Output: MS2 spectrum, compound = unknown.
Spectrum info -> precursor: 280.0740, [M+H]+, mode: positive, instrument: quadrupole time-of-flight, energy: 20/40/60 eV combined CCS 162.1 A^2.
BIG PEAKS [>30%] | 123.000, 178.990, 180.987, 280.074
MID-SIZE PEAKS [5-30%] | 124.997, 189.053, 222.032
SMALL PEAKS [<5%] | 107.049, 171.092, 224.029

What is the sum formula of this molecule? C14H14ClNO3. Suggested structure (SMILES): CC1COCCN1C(=O)c1cc2cc(Cl)ccc2o1.
